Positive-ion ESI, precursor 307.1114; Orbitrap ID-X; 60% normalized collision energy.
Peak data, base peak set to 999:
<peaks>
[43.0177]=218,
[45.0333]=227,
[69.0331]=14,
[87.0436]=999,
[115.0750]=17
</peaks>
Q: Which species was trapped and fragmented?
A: [M+H]+
Q: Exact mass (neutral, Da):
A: 306.1038
Q: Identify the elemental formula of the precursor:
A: C15H19N2O3S+
Q: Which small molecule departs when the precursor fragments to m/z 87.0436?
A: C11H12N2OS
Q: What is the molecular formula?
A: C15H18N2O3S
Q: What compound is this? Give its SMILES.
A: n1(C)c(SCCCC(=O)OCC)nc2ccccc2c1=O
Q: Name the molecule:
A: ethyl 4-[(3-methyl-4-oxo-3,4-dihydroquinazolin-2-yl)sulfanyl]butanoate
